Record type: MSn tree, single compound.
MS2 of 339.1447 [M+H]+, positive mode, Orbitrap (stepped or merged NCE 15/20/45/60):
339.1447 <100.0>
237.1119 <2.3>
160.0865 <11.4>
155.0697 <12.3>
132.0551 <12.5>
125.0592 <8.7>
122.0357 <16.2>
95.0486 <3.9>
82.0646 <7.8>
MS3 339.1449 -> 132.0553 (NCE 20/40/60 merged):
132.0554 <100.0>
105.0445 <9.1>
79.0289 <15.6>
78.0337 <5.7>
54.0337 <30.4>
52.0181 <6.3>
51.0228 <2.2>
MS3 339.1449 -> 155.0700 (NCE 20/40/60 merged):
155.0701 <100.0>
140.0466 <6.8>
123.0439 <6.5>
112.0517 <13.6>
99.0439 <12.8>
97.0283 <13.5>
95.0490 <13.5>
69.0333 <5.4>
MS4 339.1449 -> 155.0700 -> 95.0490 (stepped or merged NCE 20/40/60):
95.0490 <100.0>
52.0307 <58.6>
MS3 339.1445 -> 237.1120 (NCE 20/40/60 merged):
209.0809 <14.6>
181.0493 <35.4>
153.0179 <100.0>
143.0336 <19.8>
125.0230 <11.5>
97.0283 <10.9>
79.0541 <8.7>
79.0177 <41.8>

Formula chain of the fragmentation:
C18H19N4O3+ -(C11H13NO3)-> C7H6N3+
C18H19N4O3+ -(C4H6O3)-> C14H13N4+
formula: C18H18N4O3
smiles: COc1cc(NC(=O)c2ccc3nc(C4CC4)cn3n2)cc(OC)c1
